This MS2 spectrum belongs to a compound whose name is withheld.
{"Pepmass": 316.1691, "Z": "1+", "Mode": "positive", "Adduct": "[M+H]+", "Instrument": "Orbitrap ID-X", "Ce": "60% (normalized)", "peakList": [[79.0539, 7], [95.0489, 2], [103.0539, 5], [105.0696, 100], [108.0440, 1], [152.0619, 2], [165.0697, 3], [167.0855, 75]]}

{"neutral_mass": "315.1623", "precursor_ion": "C22H22NO+", "fragments": "167.0855 C13H11+, 105.0696 C8H9+, 103.0539 C8H7+, 79.0539 C6H7+", "formula": "C22H21NO", "rdbe": "13", "groups": "amide; benzene ring", "name": "2-(biphenyl-4-yl)-N-(1-phenylethyl)acetamide", "smiles": "CC(NC(=O)Cc1ccc(-c2ccccc2)cc1)c1ccccc1"}
